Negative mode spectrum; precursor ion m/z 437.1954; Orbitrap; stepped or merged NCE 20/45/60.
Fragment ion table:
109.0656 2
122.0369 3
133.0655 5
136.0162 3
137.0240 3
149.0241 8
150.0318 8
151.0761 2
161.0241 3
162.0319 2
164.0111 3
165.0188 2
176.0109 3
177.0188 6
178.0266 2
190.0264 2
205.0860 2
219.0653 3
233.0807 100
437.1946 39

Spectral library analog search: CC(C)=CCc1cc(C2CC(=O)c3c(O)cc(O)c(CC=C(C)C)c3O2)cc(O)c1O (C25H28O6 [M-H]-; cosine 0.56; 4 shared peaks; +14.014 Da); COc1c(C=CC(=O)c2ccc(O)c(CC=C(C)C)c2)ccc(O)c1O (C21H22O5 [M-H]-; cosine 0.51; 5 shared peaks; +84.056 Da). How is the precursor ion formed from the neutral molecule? [M-H]-. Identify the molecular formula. C26H30O6. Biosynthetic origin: Shikimates and Phenylpropanoids > Isoflavonoids. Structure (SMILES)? C=CC(C)(C)c1cc(C2COc3cc(O)c(CC=C(C)C)c(O)c3C2=O)c(OC)cc1O. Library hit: Tomentosanol A. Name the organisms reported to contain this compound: Sophora tonkinensis, Sophora tomentosa.
